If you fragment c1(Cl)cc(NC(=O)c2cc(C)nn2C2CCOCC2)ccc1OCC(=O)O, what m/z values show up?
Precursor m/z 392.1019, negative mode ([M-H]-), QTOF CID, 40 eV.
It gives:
STRONG (above 30% of base peak): 167.9859 [C7H3ClNO2-] / 333.0894 | MEDIUM (5-30%): 124.0514 [C5H6N3O-] / 140.9982 / 249.0317 / 275.0474 / 288.0553 [C14H11ClN3O2-] | WEAK (below 5%): 318.0661 [C15H13ClN3O3-]
Ion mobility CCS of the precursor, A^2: 199.5
